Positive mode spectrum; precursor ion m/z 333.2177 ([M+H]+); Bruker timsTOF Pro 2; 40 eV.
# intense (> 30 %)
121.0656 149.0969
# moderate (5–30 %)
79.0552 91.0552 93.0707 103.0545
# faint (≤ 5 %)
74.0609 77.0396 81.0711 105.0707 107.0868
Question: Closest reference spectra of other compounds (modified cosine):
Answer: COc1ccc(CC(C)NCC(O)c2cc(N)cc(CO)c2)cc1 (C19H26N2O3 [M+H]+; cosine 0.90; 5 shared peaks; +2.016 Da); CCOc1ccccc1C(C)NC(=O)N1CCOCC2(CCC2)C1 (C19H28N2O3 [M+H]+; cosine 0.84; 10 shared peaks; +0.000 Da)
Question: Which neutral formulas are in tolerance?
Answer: C19H28N2O3 (+1.3 ppm), C17H30F2N2S (+1.9 ppm), C9H26F2N8O3 (+2.5 ppm), C16H32N2O3S (-8.9 ppm); 18 CHNOPSFCl formulas within 10 ppm
Question: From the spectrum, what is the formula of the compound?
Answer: C19H28N2O3
Question: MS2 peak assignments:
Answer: 149.0969 C10H13O+; 121.0656 C8H9O+; 91.0552 C7H7+
Question: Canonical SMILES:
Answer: CCOc1ccc(C(C)NC(=O)NC2CCOC(C3CC3)C2)cc1
